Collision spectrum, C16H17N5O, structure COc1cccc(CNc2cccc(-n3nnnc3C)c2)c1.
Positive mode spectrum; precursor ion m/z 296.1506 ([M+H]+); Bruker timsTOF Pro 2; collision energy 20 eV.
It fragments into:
+++ >30%: m/z 121.065 [C8H9O+]
++ 5-30%: m/z 91.055 [C7H7+]; 147.080; 160.087
+ <5%: m/z 253.133; 296.152 [C16H18N5O+]
CCS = 172.0
